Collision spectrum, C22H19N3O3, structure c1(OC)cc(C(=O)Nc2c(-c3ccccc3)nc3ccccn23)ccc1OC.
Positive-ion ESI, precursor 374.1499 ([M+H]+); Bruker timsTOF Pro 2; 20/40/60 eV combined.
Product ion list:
MZ	374.150	165.055	209.095	137.060	77.039	79.042
RelativeIntensity	1.000	0.911	0.169	0.147	0.095	0.080
